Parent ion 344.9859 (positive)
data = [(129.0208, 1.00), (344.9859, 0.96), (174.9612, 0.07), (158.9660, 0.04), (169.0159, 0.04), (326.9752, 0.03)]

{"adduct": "[M+H]+", "neutral_mass": "343.9789", "formula": "C13H10Cl2N2O3S", "fragments": "174.9612 C6H4ClO2S+, 169.0159 C7H6ClN2O+, 158.9660 C6H4ClOS+, 129.0208 C5H6ClN2+", "smiles": "O=C(CS(=O)(=O)c1ccc(Cl)cc1)Nc1ccc(Cl)cn1", "instrument": "Orbitrap ID-X", "collision_energy": "NCE 20%"}
